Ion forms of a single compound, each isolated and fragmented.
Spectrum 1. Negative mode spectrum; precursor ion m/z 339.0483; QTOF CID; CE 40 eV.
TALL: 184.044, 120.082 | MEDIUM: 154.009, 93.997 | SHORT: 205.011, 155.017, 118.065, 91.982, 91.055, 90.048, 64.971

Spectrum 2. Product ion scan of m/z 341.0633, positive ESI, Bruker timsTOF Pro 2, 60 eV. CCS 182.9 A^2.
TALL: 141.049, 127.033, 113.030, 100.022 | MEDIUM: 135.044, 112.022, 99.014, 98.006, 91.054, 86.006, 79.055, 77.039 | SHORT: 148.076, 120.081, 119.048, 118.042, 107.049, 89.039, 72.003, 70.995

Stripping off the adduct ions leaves 340.0556 from 339.0483 as [M-H]-; 340.0560 from 341.0633 as [M+H]+.
{"formula": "C14H16N2O4S2", "fragments": "from the [M+H]+ precursor, 141.049 C6H9N2S+; 127.033 C5H7N2S+; 113.030 C5H7NS+; 100.022 C4H6NS+; 99.014 C4H5NS+", "smiles": "Cc1ncc(CN(C)S(=O)(=O)c2ccc(C(=O)O)c(C)c2)s1"}
